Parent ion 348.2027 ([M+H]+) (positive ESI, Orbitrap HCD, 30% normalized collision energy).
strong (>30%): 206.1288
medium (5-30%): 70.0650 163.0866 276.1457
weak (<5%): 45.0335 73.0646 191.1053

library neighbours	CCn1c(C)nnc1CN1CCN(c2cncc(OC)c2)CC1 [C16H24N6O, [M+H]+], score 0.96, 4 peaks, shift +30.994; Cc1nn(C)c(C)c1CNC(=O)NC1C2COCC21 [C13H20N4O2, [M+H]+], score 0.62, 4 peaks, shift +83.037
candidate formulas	C15H27F2N5S (-0.3 ppm), C17H33NO2S2 (+0.4 ppm), C17H25N5O3 (-0.9 ppm), C12H25F4N5O2 (+2.8 ppm), C14H26FN5O4 (-4.2 ppm); 13 CHNOPSFCl formulas within 5 ppm
formula	C17H25N5O3
precursor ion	C17H26N5O3+
fragments	276.1457 C13H18N5O2+; 206.1288 C11H16N3O+; 163.0866 C9H11N2O+; 70.0650 C4H8N+
smiles	n1c(C(C)OCC)noc1CN1CCN(c2cncc(OC)c2)CC1
